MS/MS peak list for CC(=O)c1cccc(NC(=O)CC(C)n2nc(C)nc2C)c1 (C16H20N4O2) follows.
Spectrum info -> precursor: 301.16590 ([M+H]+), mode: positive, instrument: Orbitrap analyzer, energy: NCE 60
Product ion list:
strong (>30%): 98.07089
medium (5-30%): 69.03307 91.05384 119.04879 134.05977 137.05948 162.05486
weak (<5%): 43.01764 57.04439 147.05507 162.09120
